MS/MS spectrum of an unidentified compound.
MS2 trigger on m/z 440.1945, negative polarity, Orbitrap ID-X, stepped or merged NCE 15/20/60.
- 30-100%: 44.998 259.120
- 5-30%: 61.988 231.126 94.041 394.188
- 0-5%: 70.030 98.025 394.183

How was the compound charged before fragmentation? [M+HCOO]-. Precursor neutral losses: CH2O2 (formic acid from the adduct) to 394.188. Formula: C21H25N5O3. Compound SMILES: C1CC(NC(=O)C2CC(=O)N(c3ccccc3OC)C2)CN(c2ncccn2)C1.
